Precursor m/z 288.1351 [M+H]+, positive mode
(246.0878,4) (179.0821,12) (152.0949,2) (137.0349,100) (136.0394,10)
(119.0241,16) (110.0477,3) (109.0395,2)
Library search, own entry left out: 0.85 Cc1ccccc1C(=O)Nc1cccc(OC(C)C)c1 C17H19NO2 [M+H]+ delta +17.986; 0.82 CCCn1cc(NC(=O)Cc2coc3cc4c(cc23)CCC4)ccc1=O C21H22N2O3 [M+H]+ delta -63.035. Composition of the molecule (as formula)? C15H17N3O3. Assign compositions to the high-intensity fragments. 179.0821 C9H11N2O2+, 137.0349 C6H5N2O2+, 119.0241 C6H3N2O+. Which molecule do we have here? 5-cyclopropyl-N-(6-oxo-1-propyl-1,6-dihydropyridin-3-yl)-1,2-oxazole-3-carboxamide. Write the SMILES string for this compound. CCCn1cc(NC(=O)c2cc(C3CC3)on2)ccc1=O. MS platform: Bruker timsTOF Pro 2. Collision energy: 40 eV. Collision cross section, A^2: 173.7.
